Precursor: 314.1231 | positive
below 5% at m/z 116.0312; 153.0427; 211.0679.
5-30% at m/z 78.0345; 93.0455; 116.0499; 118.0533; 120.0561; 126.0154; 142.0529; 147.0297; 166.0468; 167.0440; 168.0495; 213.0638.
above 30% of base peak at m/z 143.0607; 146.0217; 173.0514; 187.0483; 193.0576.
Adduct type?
[M+H]+
Molecule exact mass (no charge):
313.1150
Top-ranked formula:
C13H14F3N5O
Which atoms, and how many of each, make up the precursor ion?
C13H15F3N5O+
Present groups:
methoxy, pyridine, pyrrolidine, trifluoromethyl
Candidate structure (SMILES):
COC1CC(c2ncn[nH]2)N(c2cccc(C(F)(F)F)n2)C1
Compound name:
2-[(2S,4R)-4-methoxy-2-(1H-1,2,4-triazol-5-yl)pyrrolidin-1-yl]-6-(trifluoromethyl)pyridine
Instrument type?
Bruker timsTOF Pro 2
Which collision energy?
60 eV
Collision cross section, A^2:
162.6
